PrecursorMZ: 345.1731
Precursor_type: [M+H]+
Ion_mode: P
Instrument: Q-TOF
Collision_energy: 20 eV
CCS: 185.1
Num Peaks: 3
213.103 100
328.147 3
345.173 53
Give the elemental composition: C18H21FN4O2. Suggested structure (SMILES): C(=O)(c1cnn(-c2cc(C)ccc2C)c1C)N1CC(F)CC1C(N)=O. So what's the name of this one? (2S,4R)-1-[1-(2,5-dimethylphenyl)-5-methyl-1H-pyrazole-4-carbonyl]-4-fluoropyrrolidine-2-carboxamide.
